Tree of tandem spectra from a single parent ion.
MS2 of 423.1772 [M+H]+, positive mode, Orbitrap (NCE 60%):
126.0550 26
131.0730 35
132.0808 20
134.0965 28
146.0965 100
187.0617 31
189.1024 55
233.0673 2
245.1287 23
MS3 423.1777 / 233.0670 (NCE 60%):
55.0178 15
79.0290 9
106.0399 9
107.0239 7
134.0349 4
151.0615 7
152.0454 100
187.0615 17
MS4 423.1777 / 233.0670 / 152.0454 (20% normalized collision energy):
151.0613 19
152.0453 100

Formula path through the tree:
C21H23N6O4+, minus C11H14N2O gives C10H9N4O3+
{"formula": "C21H22N6O4", "smiles": "Cc1ccc(N2CCN(C(=O)CCC(=O)Nc3ccc4[nH]c(=O)[nH]c4n3)CC2=O)cc1"}
